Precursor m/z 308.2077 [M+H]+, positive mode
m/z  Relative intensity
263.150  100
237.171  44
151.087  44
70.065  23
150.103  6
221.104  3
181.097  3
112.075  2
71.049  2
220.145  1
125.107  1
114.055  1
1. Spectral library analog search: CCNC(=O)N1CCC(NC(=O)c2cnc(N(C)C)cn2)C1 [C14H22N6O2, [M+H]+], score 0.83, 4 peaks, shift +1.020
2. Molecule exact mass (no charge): 307.2008
3. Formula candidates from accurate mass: C15H33NOS2 (+0.2 ppm), C15H25N5O2 (-1.3 ppm), C10H26ClN9 (+1.5 ppm), C14H29NO6 (+3.0 ppm)
4. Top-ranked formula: C15H25N5O2
5. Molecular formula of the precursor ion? C15H26N5O2+
6. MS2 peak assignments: 263.150 C13H19N4O2+, 237.171 C12H21N4O+, 151.087 C8H11N2O+, 150.103 C8H12N3+, 70.065 C4H8N+
7. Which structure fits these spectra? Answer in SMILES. c1(C(C)C)cc(C(=O)NC2CCN(C(=O)NCC)C2)n(C)n1
8. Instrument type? Orbitrap ID-X
9. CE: NCE 30%
